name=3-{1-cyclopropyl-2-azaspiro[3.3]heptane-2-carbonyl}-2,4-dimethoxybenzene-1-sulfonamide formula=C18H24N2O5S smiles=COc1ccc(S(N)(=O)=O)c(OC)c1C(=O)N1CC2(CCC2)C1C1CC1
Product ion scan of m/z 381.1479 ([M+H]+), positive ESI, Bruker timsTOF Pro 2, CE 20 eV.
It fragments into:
m/z	height	ion
79.055	4	C6H7+
93.070	9	C7H9+
121.101	20	C9H13+
229.016	6	C9H9O5S+
244.028	100	C9H10NO5S+
246.025	8
261.055	14
364.121	2	C18H22NO5S+
381.148	10	C18H25N2O5S+
